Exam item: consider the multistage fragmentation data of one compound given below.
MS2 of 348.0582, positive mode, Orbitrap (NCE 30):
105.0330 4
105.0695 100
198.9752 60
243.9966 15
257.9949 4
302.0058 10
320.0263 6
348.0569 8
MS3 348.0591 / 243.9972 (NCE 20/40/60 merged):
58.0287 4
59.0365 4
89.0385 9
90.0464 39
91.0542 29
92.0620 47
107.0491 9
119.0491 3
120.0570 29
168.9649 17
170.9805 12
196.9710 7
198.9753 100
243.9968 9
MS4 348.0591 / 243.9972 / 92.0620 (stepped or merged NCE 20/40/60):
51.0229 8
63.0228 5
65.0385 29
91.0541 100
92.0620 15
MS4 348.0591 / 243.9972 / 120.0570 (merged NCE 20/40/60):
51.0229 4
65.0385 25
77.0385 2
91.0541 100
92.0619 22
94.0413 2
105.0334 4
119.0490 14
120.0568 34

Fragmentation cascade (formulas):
C17H19BrNO2+, minus C8H8 gives C9H11BrNO2+, minus C2H3BrNO2 gives C7H8+
C17H19BrNO2+, minus C8H8 gives C9H11BrNO2+, minus CH3BrNO gives C8H8O+
ADDUCT: [M+H]+
FORMULA: C17H18BrNO2
SMILES: c1ccc(C(C)NC(=O)COc2ccc(C)cc2Br)cc1
NAME: 2-(2-bromo-4-methylphenoxy)-N-[(1R)-1-phenylethyl]acetamide
